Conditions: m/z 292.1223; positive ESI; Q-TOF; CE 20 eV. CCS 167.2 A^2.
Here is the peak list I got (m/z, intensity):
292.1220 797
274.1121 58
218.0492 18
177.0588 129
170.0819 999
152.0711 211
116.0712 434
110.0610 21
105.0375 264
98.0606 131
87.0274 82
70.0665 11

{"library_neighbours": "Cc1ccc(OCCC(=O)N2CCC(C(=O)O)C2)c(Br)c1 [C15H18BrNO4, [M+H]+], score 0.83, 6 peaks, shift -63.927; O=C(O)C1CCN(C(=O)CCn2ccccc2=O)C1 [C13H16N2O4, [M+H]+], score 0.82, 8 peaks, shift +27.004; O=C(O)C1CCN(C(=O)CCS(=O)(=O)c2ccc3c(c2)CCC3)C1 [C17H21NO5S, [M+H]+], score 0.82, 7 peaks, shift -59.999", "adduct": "[M+H]+", "candidate_formulas": "C14H23Cl2NO (-2.2 ppm), C10H15F2N5O3 (+2.5 ppm), C12H21NO5S (+3.4 ppm), C10H18FN5O2S (-5.2 ppm), C10H15F6N3 (-6.8 ppm); 27 CHNOPSFCl formulas within 10 ppm", "formula": "C12H21NO5S", "fragments": "274.1121 C12H20NO4S+, 177.0588 C7H13O3S+, 170.0819 C8H12NO3+, 152.0711 C8H10NO2+, 116.0712 C5H10NO2+, 105.0375 C4H9OS+, 98.0606 C5H8NO+, 87.0274 C4H7S+", "neutral_losses": "H2O (water) to 274.1121", "groups": "carboxylic acid, amide, sulfone, pyrrolidine", "name": "1-[3-(2-methylpropanesulfonyl)propanoyl]pyrrolidine-3-carboxylic acid", "smiles": "C(=O)(CCS(=O)(=O)CC(C)C)N1CCC(C(=O)O)C1"}
